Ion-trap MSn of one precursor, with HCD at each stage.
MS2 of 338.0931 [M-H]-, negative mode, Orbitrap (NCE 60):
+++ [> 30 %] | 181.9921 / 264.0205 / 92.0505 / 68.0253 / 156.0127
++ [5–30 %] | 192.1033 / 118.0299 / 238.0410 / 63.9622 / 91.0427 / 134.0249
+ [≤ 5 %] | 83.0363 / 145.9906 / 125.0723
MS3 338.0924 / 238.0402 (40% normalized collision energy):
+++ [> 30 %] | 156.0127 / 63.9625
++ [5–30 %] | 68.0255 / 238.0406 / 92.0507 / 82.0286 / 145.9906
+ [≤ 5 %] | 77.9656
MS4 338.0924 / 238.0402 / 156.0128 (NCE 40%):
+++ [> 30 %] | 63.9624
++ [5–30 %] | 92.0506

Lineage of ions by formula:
C13H16N5O4S-, minus C5H8O2 gives C8H8N5O2S-, minus C2H2N4 gives C6H6NO2S-
Which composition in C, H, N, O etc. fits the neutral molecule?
C13H17N5O4S
Can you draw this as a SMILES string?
CCCCOC(=O)Nc1ccc(S(=O)(=O)Nn2cnnc2)cc1
